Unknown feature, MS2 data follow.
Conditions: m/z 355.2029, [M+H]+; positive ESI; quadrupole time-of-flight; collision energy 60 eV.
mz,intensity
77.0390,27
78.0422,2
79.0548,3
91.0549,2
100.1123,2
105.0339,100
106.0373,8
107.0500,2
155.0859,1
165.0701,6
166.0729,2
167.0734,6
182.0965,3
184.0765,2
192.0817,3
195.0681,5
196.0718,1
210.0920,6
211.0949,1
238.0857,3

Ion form [M+H]+; neutral M computed as 355.2029 - 1.0073 = 354.1956.
43 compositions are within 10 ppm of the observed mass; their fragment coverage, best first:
C21H26N2O3 +3.6 ppm, 99%
C15H27N6O2P +6.5 ppm, 89%
C14H23FN8O2 +8.0 ppm, 89%
C18H30N2O3S -5.9 ppm, 86%
The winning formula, C21H26N2O3, shows a +3.6 ppm deviation and RDBE 10.
Major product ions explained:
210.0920 C14H12NO+, loss of C7H15NO2
195.0681 C13H9NO+, loss of C8H18NO2
192.0817 C14H10N+, loss of C7H17NO3
167.0734 C12H9N+, loss of C9H18NO3
105.0339 C7H5O+, loss of C14H22N2O2; benzoyl
79.0548 C6H7+, loss of C15H20N2O3
77.0390 C6H5+, loss of C15H22N2O3; phenyl
Suggested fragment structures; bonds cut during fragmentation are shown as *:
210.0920 *c1ccc(C)c(NC(=O)c2ccccc2)c1
195.0681 *c1ccc(*)c(NC(=O)c2ccccc2)c1
105.0339 *C(=O)c1ccccc1
79.0548 *c1ccccc1
Output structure CCN(CC(C)(C)O)C(=O)c1ccc(C)c(NC(=O)c2ccccc2)c1, formula C21H26N2O3.
